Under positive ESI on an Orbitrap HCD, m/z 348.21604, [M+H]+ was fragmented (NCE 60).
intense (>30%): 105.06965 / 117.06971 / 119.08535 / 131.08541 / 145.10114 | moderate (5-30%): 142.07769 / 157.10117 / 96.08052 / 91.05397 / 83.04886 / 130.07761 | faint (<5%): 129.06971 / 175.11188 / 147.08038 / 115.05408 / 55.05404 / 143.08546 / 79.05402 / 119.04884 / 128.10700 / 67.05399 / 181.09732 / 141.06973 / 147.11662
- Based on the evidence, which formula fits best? C20H29NO4
- Inferred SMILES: COCC1(O)CCN(C(=O)C2(c3ccc(C)cc3)CCOCC2)CC1
